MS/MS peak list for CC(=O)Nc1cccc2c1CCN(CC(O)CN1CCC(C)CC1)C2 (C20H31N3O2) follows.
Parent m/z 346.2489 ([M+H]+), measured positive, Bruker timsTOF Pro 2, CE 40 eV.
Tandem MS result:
HIGH [30-100%]: [247.144 [C14H19N2O2+], 203.118 [C12H15N2O+], 156.139 [C9H18NO+], 112.113 [C7H14N+]]
MID [5-30%]: [174.092 [C11H12NO+], 132.081 [C9H10N+]]
LOW [0-5%]: [86.061 [C4H8NO+]]
